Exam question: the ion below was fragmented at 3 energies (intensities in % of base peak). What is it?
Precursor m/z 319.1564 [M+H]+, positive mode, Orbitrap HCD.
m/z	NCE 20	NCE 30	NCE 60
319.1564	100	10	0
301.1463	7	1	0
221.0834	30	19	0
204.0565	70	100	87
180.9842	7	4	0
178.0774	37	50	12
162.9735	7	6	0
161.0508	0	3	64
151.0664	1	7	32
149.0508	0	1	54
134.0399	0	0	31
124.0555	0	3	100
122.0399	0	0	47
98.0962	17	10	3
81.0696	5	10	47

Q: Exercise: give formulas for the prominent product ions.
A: 221.0834 C10H10FN4O+, 204.0565 C10H7FN3O+, 178.0774 C9H9FN3+, 161.0508 C9H6FN2+, 98.0962 C6H12N+, 81.0696 C6H9+
Q: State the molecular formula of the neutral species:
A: C16H19FN4O2
Q: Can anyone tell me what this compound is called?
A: 3-[1-(2-fluorophenyl)-1H-pyrazol-4-yl]-1-[(1r,4r)-4-hydroxycyclohexyl]urea
Q: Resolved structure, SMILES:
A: c1ccc(F)c(-n2cc(NC(=O)NC3CCC(O)CC3)cn2)c1
